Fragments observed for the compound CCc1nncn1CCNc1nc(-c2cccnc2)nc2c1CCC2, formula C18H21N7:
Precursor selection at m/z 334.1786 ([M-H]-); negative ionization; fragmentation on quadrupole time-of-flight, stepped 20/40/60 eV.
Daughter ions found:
81.0335   18
96.0568   100
211.0986   6
334.1803   54
CCS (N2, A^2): 187.2
